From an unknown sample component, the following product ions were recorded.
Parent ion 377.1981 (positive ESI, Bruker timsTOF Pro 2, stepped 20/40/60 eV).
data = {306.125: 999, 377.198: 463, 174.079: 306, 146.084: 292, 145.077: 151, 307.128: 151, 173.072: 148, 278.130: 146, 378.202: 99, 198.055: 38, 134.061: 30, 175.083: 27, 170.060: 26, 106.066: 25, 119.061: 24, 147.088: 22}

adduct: [M+H]+
formula: C22H24N4O2
smiles: Cc1c(NCc2cc(=O)n3cccc(C)c3n2)cccc1C(=O)N1CCCC1
